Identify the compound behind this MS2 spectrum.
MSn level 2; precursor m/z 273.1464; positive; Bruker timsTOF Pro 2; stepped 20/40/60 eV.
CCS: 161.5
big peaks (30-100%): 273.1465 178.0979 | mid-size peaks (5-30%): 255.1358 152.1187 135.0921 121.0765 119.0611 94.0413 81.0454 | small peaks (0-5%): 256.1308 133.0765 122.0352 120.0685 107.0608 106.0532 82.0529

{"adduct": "[M+H]+", "neutral_mass": "272.1386", "precursor_ion": "C13H17N6O+", "fragments": "255.1358 C13H15N6+, 178.0979 C9H12N3O+, 152.1187 C8H14N3+, 135.0921 C8H11N2+, 121.0765 C7H9N2+, 119.0611 C7H7N2+, 94.0413 C4H4N3+, 81.0454 C4H5N2+", "neutral_losses": "H2O (water) to 255.1358", "formula": "C13H16N6O", "rdbe": "9", "groups": "amide; aniline nitrogen; imidazole", "smiles": "Nc1nccnc1C(=O)NCC1CCn2ccnc2C1"}
